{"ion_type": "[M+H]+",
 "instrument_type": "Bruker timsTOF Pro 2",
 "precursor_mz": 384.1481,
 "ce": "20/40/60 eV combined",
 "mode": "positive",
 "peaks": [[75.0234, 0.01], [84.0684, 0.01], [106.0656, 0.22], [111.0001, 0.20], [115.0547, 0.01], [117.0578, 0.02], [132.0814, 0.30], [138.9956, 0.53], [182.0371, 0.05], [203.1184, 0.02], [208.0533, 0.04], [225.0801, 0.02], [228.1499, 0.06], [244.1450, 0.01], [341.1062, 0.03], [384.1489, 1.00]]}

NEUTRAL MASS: 383.1401
PRECURSOR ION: C21H23ClN3O2+
FRAGMENTS: 341.1062 C19H18ClN2O2+; 228.1499 C14H18N3+; 208.0533 C11H11ClNO+; 182.0371 C9H9ClNO+; 138.9956 C7H4ClO+; 132.0814 C9H10N+; 111.0001 C6H4Cl+; 106.0656 C7H8N+
FORMULA: C21H22ClN3O2
RDBE: 12
GROUPS: amide; lactam; tertiary amine; benzene ring; piperazine; aryl chloride
SMILES: O=C1Nc2ccccc2CCC1N1CCN(C(=O)c2ccc(Cl)cc2)CC1
